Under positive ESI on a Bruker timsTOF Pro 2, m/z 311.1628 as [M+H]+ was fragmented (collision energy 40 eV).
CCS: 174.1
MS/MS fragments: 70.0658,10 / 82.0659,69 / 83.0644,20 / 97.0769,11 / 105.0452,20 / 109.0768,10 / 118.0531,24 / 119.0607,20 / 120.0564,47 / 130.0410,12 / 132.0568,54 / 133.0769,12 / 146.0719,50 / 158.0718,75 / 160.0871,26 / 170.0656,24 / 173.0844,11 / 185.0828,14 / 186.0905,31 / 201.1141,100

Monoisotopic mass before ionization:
310.1542
Which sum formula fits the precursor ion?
C16H19N6O+
What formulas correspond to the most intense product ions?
201.1141 C11H13N4+, 158.0718 C9H8N3+, 146.0719 C8H8N3+, 132.0568 C7H6N3+, 82.0659 C5H8N+
What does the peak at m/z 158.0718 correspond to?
C9H8N3+
Q: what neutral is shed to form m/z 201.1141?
C5H6N2O
Assigned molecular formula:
C16H18N6O
Unsaturation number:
11
Predicted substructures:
tertiary amine, aniline nitrogen, nitrile, pyridine, piperazine
Enter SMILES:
CN1CCN(c2ccncc2C#N)CC1c1nc(C2CC2)no1
Assigned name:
4-[3-(3-cyclopropyl-1,2,4-oxadiazol-5-yl)-4-methylpiperazin-1-yl]pyridine-3-carbonitrile
